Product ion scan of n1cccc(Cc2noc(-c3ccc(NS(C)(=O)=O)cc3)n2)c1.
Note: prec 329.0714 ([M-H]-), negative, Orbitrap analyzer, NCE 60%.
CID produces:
strong (>30%): 90.0344 [C6H4N-] 115.0297 [C7H3N2-] 132.0323 158.0354 [C8H4N3O-] 159.0431 [C8H5N3O-] 194.0148
medium (5-30%): 76.9697 [CHO2S-] 103.0297 116.0375 [C7H4N2-] 132.0561 [C7H6N3-] 133.0402 207.0793
